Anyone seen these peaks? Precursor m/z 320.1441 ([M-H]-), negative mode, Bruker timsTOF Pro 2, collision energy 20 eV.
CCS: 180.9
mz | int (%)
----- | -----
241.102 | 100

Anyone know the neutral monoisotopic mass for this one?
321.1511
Best-fit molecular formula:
C16H23N3O2S
Major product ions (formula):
241.102 C11H17N2O2S-
Structure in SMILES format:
CC(C)(C)NS(=O)(=O)c1ccccc1CNCc1ccc[nH]1
What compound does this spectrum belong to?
N-tert-butyl-2-({[(1H-pyrrol-2-yl)methyl]amino}methyl)benzene-1-sulfonamide
